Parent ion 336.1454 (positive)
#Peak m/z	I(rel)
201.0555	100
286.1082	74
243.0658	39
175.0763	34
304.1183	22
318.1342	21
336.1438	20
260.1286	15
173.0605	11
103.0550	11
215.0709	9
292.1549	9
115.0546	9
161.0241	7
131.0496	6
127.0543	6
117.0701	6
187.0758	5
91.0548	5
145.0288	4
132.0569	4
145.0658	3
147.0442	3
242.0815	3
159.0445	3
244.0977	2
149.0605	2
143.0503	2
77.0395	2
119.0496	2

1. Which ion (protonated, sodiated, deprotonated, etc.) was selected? [M+H]+
2. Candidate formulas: C17H21NO6 (+3.7 ppm), C16H22N3O3P (-5.2 ppm), C12H25ClF3N3S (-8.5 ppm); 45 CHNOPSFCl formulas within 10 ppm
3. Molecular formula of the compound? C17H21NO6
4. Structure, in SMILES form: COCCN1C(=O)CCC(C(=O)O)C1c1cccc2c1OCCO2
5. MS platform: Bruker timsTOF Pro 2
6. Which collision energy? stepped 20/40/60 eV
